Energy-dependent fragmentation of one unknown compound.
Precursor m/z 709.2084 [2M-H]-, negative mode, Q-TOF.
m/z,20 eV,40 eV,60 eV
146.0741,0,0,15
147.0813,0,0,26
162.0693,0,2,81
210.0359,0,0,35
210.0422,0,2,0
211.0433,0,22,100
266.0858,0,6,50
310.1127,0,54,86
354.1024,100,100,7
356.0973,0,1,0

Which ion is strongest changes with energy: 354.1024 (C16H20NO6S-) at the low end, 211.0433 (C10H11O3S-) at the high end.
{"fragments": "354.1024 C16H20NO6S-, 310.1127 C15H20NO4S-, 266.0858 C13H16NO3S-, 211.0433 C10H11O3S-, 147.0813 C10H11O-, 146.0741 C10H10O-", "formula": "C16H21NO6S", "smiles": "C1(C)(C)Cc2cccc(S(=O)(=O)N3CCOC(C)C3C(=O)O)c2O1"}
